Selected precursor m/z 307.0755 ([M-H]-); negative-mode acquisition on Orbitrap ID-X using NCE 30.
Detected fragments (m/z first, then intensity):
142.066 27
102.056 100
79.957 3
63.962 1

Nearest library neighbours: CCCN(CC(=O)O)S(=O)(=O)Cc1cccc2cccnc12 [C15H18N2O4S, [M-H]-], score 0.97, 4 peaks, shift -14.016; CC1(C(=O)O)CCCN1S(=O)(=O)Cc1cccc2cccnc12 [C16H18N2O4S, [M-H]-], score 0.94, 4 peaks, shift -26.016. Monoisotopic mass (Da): 308.0831. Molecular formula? C14H16N2O4S. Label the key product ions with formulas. 142.066 C10H8N-; 102.056 C4H8NO2-; 79.957 O3S-. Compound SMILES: CC(C(=O)O)N(C)S(=O)(=O)Cc1cccc2cccnc12.
